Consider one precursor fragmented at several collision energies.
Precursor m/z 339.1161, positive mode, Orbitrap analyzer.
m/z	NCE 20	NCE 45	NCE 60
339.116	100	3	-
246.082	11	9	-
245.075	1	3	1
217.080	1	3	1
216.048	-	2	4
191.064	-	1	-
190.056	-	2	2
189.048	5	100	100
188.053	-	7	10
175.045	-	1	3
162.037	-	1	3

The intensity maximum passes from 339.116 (C19H19N2O2S+) at low energy to 189.048 (C10H9N2S+) at high energy.
Q: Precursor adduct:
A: [M+H]+
Q: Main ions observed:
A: 246.082 C13H14N2OS+; 189.048 C10H9N2S+
Q: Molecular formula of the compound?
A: C19H18N2O2S
Q: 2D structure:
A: CC(Oc1ccccc1)C(=O)NCc1ccnc(-c2ccsc2)c1
